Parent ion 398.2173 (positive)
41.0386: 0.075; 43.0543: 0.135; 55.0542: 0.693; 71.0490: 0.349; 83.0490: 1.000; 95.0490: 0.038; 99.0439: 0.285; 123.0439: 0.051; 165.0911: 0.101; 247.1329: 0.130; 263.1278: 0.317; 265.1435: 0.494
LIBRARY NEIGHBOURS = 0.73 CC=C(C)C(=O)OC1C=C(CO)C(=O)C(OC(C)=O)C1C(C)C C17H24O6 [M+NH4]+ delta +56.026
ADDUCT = [M+NH4]+
FORMULA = C20H28O7
RDBE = 7
CLASS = Prenol lipids / Monoterpenoids
SMILES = C(C)(=CCO)C(=O)OC1C(=O)C(CO)=CC(OC(=O)C(C)=CC)C1C(C)C
REPORTED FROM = Sphaeranthus confertifolius
INSTRUMENT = Orbitrap ID-X, MSn scans merged into one pseudo-MS2
COLLISION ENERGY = merged NCE 15/20/40/60
